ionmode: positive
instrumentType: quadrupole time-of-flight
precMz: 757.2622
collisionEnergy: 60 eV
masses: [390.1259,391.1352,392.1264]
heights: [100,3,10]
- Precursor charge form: [2M+Na]+
- Monoisotopic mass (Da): 367.1354
- Formula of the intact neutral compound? C20H21N3O2S
